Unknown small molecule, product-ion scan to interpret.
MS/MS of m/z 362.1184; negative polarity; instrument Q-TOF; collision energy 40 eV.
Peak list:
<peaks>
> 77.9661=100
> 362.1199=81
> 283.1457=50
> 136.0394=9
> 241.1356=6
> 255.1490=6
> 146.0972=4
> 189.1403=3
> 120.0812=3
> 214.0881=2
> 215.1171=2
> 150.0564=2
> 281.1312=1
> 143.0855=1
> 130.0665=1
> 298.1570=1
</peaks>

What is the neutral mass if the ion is [M-H]-? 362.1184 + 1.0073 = 363.1257 Da.
The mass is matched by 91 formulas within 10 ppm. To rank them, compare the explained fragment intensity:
C17H21N3O4S +1.1 ppm, 100%
C12H22ClN7O2S +3.5 ppm, 100%
C11H22N7O3PS +3.9 ppm, 100%
C17H27ClFNS2 -0.2 ppm, 99%
Equal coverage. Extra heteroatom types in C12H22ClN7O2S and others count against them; C17H21N3O4S stands (+1.1 ppm, RDBE 9).
Main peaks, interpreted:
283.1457 C17H19N2O2-, loss of HNO2S
255.1490 C16H19N2O-, loss of CHNO3S
241.1356 C15H17N2O-, loss of C2H3NO3S
146.0972 C10H12N-, loss of C7H8N2O4S
136.0394 C7H6NO2-, loss of C10H14N2O2S
77.9661 NO2S-, loss of C17H20N2O2
Solution: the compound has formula C17H21N3O4S and SMILES Cc1cccc(N2CCN(C(=O)c3ccc(S(N)(=O)=O)o3)CC2)c1C.
